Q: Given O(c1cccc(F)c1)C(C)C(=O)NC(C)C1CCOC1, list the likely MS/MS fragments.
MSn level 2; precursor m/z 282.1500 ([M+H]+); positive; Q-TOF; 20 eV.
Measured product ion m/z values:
72.0819	23 C4H10N+
81.0706	32 C6H9+
99.0809	114 C6H11O+
101.0844	70 C5H11NO+
116.1075	25 C6H14NO+
139.0558	290 C8H8FO+
142.0866	30 C7H12NO2+
170.1179	23 C9H16NO2+
171.1260	328 C9H17NO2+
184.0776	83 C9H11FNO2+
210.0927	46 C11H13FNO2+
282.1505	1000 C15H21FNO3+
Collision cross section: 165.7
